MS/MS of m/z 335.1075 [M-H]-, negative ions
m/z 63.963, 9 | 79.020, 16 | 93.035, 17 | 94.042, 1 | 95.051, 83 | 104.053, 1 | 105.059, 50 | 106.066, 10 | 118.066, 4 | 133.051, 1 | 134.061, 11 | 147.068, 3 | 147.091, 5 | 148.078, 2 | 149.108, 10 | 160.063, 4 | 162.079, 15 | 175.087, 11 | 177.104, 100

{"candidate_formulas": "C16H20N2O4S (+1.2 ppm), C11H23F3N2O2S2 (-1.6 ppm), C16H18ClFN4O (-1.6 ppm), C16H17FN2O5 (+7.8 ppm); 76 CHNOPSFCl formulas within 10 ppm", "formula": "C16H20N2O4S", "fragments": "177.104 C10H13N2O-, 105.059 C7H7N-, 95.051 C6H7O-", "smiles": "Cc1cc(S(=O)(=O)Nc2cc(C(=O)N(C)C)ccc2C)c(C)o1", "instrument": "Bruker timsTOF Pro 2", "collision_energy": "60 eV", "ccs": "178.7"}
